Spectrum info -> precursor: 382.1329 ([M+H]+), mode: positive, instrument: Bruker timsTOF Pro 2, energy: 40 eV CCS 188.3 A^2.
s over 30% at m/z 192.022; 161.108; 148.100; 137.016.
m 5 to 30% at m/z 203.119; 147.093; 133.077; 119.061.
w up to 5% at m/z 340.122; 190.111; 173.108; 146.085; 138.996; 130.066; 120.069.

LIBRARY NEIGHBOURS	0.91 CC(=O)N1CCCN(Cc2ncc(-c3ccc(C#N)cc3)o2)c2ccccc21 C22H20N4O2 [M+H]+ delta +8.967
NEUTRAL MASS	381.1244
CANDIDATE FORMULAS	C17H21FN3O4P (+0.7 ppm), C21H20ClN3O2 (+3.2 ppm), C11H17F6N5O3 (+5.4 ppm), C13H27ClF3N3S2 (-8.1 ppm), C15H25ClFN3O3S (-8.6 ppm); 118 CHNOPSFCl formulas within 10 ppm
FORMULA	C21H20ClN3O2
NEUTRAL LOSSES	C2H2O (ketene) to 340.122
SMILES	CC(=O)N1CCCN(Cc2ncc(-c3ccccc3Cl)o2)c2ccccc21
